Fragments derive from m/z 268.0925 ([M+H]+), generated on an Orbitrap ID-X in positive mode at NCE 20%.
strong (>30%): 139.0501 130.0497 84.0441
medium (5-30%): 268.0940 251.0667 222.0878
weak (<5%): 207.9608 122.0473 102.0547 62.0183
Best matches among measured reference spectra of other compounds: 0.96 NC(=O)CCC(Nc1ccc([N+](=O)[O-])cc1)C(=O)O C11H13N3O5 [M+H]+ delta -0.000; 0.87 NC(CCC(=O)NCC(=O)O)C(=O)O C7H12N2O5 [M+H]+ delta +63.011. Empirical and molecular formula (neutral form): C11H13N3O5. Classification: Carboxylic acids and derivatives / Amino acids, peptides, and analogues. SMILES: NC(CCC(=O)Nc1ccc([N+](=O)[O-])cc1)C(=O)O.
